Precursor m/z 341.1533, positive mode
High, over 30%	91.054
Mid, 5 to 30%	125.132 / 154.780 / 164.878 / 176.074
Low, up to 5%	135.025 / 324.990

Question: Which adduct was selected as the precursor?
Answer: [M+NH4]+
Question: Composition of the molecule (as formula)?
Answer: C16H21NO4S
Question: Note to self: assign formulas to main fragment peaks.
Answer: 176.074 C7H14NO2S+; 91.054 C7H7+
Question: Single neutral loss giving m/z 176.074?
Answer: C9H11NO2
Question: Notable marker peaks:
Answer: 91.054 = benzyl/tropylium
Question: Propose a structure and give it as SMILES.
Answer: COC(=O)C1C2CCCC2CN1S(=O)(=O)Cc1ccccc1
Question: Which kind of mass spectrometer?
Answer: Bruker timsTOF Pro 2
Question: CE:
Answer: 40 eV
Question: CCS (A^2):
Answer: 260.2
